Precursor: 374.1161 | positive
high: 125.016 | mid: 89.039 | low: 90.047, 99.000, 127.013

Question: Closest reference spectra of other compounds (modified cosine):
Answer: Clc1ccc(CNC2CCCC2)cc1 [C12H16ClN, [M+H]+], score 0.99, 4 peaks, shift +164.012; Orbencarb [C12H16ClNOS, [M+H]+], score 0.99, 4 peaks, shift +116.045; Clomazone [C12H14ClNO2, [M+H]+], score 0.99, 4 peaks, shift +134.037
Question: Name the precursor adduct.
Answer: [M+H]+
Question: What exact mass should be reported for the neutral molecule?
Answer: 373.1081
Question: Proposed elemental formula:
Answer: C20H20ClNO4
Question: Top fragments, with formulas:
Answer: 125.016 C7H6Cl+, 89.039 C7H5+
Question: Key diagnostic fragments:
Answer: 125.016 = chlorobenzyl
Question: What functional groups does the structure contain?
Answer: carboxylic acid, amide, benzene ring, piperidine, aryl chloride
Question: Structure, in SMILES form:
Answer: O=C(O)C1CCN(C(=O)c2ccccc2OCc2ccc(Cl)cc2)CC1
Question: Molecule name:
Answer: 1-{2-[(4-chlorophenyl)methoxy]benzoyl}piperidine-4-carboxylic acid
Question: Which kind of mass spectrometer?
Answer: Bruker timsTOF Pro 2
Question: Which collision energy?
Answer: 60 eV
Question: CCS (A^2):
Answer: 183.6
